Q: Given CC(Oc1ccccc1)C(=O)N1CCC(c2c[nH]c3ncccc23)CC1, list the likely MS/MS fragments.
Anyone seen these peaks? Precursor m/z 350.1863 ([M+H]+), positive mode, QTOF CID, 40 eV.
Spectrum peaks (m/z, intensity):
157.0767: 100
145.0765: 95
200.1190: 40
121.0667: 17
171.0924: 14
256.1455: 10
119.0612: 8
202.1345: 7
228.1507: 6
120.0686: 5
228.1135: 4
183.0922: 4
